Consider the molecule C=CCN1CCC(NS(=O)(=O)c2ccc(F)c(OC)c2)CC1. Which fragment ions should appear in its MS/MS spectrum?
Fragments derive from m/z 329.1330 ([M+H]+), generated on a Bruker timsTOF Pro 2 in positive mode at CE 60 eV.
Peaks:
(124.112, 27)
(122.097, 12)
(109.087, 7)
(108.081, 11)
(96.081, 31)
(94.065, 23)
(84.081, 16)
(82.065, 100)
(80.050, 27)
(70.065, 17)
(68.049, 17)
(67.042, 8)
